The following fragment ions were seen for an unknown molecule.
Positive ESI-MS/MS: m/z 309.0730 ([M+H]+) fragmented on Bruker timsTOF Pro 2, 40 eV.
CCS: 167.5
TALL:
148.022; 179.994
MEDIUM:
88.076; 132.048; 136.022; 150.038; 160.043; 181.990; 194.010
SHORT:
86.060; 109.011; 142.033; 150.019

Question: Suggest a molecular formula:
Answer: C14H16N2O2S2
Question: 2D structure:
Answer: c1(CSCC(=O)N2CCOCC2)nc2ccccc2s1
